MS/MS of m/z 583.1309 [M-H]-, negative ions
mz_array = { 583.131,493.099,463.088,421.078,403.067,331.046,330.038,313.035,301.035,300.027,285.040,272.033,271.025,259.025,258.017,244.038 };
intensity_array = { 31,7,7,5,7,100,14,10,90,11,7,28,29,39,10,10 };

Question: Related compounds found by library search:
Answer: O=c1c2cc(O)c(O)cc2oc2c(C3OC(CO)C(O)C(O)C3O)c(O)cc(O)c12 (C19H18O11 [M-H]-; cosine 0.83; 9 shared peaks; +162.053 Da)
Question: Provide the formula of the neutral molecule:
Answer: C25H28O16
Question: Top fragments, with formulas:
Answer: 331.046 C16H11O8-, 330.038 C16H10O8-, 301.035 C15H9O7-, 300.027 C15H8O7-, 272.033 C14H8O6-, 271.025 C14H7O6-, 259.025 C13H7O6-, 258.017 C13H6O6-
Question: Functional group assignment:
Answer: phenol, alcohol, glycoside, benzene ring
Question: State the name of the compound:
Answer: Neomangiferin
Question: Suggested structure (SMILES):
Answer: C1(O)C(O)C(CO)OC(c2c(O)cc3oc4cc(O)c(OC5OC(CO)C(O)C(O)C5O)cc4c(=O)c3c2O)C1O
Question: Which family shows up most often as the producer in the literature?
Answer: Gentianaceae
Question: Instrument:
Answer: Orbitrap ID-X
Question: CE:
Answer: merged NCE 20/45/60
